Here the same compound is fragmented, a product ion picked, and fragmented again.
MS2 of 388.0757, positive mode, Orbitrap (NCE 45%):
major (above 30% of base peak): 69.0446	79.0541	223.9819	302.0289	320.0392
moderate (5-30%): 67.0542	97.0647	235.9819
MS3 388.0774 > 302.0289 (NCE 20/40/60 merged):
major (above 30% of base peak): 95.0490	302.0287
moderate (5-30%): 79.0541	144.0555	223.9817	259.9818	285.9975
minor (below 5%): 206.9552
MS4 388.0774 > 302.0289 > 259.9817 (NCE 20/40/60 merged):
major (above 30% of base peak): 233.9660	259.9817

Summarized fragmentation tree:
C17H19BrN5O+ -(C3H6N2O)-> C14H13BrN3+ -(C3H6)-> C11H7BrN3+
Adduct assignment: [M+H]+. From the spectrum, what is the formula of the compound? C17H18BrN5O. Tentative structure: N(c1nccc2c(Br)cncc12)C1CC(Cn2ccnc2)CC1O.
